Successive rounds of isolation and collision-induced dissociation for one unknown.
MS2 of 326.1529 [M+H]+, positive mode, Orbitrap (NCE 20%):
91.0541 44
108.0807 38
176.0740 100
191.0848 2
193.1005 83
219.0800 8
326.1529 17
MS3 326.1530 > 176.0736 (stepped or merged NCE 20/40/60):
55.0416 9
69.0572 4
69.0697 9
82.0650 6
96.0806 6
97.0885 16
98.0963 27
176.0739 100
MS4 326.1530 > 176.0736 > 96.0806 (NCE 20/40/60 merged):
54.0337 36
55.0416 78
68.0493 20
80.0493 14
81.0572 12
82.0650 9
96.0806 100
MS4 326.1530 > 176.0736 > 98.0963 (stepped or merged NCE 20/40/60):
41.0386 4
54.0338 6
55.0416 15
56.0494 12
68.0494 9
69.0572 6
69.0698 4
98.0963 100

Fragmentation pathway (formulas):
C15H24N3O3S+ -(C8H10N2O)-> C7H14NO2S+ -(CH4O2S)-> C6H10N+
C15H24N3O3S+ -(C8H10N2O)-> C7H14NO2S+ -(CH2O2S)-> C6H12N+
Predicted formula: C15H23N3O3S. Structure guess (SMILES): CS(=O)(=O)N1CCC(CNC(=O)NCc2ccccc2)CC1.
